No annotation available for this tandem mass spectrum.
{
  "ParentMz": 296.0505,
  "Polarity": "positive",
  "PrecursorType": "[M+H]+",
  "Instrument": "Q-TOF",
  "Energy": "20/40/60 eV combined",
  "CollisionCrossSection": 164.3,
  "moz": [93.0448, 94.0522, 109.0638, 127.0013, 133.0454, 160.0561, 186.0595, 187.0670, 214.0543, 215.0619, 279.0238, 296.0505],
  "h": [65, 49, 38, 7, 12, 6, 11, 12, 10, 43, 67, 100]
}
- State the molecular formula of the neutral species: C12H10FN3O3S
- What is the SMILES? c1cc(C(N)=O)c(NS(=O)(=O)c2ccc(F)cc2)cn1
